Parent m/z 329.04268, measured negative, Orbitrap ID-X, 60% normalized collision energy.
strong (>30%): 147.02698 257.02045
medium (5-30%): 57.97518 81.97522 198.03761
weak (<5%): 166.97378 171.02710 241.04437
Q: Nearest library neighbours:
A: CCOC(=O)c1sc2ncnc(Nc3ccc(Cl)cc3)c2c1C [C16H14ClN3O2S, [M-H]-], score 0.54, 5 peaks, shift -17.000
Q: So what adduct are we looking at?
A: [M-H]-
Q: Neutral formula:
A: C16H14N2O2S2
Q: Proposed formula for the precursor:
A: C16H13N2O2S2-
Q: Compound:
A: TTP 22
Q: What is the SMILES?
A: Cc1ccc(-c2csc3ncnc(SCCC(=O)O)c23)cc1
